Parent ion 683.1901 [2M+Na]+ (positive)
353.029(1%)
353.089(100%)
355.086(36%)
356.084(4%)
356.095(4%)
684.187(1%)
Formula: C15H15ClN6O
Fragments: 353.089 C15H15ClN6NaO+
Instrument: Bruker timsTOF Pro 2
Collision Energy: 20 eV
Ccs: 267.9
